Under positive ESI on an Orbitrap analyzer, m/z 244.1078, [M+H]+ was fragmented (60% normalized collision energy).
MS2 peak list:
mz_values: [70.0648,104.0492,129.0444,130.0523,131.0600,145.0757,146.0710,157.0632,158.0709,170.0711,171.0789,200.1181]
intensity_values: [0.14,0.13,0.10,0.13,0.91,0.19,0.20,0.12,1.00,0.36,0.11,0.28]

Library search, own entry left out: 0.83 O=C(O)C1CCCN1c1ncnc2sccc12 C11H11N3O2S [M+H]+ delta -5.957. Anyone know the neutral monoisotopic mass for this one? 243.1008. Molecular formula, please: C13H13N3O2. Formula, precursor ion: C13H14N3O2+. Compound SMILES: O=C(O)C1CCCN1c1ncnc2ccccc12.
